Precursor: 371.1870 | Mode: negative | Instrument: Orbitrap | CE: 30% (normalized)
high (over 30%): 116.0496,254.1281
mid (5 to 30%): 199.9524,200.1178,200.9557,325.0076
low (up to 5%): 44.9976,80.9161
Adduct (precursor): [M-H]-. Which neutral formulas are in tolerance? C13H30FN4O5P (+1.3 ppm), C23H24N4O (-2.0 ppm), C10H29ClN10OS (+2.1 ppm), C20H33FOS2 (-3.8 ppm), C13H33N4O4PS (-4.7 ppm); 29 CHNOPSFCl formulas within 5 ppm. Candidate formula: C23H24N4O. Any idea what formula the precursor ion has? C23H23N4O-. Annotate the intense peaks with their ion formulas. 254.1281 C15H16N3O-, 200.1178 C12H14N3-, 116.0496 C8H6N-. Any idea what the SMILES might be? O=C(CCn1ccc2ccccc21)N1CCCCC1c1nc2ccccc2[nH]1.
